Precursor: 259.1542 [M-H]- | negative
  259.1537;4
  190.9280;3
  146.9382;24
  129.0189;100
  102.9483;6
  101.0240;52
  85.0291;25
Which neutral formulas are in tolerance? C14H25FOS (+1.8 ppm), C7H17FN10 (-2.7 ppm), C13H24O5 (-3.4 ppm), C9H20F4N4 (-3.6 ppm). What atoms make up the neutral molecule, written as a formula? C13H24O5. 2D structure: CCCCCCCCOC(=O)C(O)CCC(=O)O. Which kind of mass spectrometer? Orbitrap ID-X. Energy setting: NCE 20.
